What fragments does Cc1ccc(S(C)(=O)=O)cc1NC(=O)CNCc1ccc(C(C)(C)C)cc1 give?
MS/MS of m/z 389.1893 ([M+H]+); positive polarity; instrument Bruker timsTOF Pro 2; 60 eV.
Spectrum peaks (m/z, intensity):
BEGIN PEAKS
79.054 0.02 (C6H7+)
91.054 0.13 (C7H7+)
104.062 0.07 (C8H8+)
105.070 0.31 (C8H9+)
107.086 0.07
115.054 0.04 (C9H7+)
117.070 0.75 (C9H9+)
119.086 0.42 (C9H11+)
131.086 0.06 (C10H11+)
132.094 1.00 (C10H12+)
145.102 0.02 (C11H13+)
147.117 0.38 (C11H15+)
END PEAKS
Collision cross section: 198.8
